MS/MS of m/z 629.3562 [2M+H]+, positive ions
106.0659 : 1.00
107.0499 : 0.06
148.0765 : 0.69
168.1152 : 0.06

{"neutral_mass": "314.1743", "formula": "C17H22N4O2", "precursor_ion": "C34H45N8O4+", "fragments": "148.0765 C9H10NO+, 106.0659 C7H8N+", "groups": "amide, benzene ring", "name": "N-(4-{[(5-cyclohexyl-1,3,4-oxadiazol-2-yl)amino]methyl}phenyl)acetamide", "smiles": "CC(=O)Nc1ccc(CNc2nnc(C3CCCCC3)o2)cc1", "instrument": "Bruker timsTOF Pro 2", "collision_energy": "60 eV", "ccs": "250.8"}
